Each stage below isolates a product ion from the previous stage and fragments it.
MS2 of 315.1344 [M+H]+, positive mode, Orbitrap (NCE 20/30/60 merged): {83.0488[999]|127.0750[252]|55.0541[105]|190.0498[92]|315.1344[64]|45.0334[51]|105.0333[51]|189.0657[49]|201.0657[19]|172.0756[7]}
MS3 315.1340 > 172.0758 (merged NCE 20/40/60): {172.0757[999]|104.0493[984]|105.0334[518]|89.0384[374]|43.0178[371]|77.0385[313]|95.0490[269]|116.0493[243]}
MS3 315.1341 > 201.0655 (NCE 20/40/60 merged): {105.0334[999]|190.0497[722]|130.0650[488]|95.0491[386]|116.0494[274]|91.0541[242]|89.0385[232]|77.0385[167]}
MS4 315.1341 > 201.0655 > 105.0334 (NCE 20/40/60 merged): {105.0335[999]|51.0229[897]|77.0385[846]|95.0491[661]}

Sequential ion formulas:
C17H19N2O4+ -(C6H10O2)-> C11H9N2O2+
{"formula": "C17H18N2O4", "smiles": "O=C(c1cc(-c2ccccc2)on1)N1CCC2(CC1)OCCO2"}
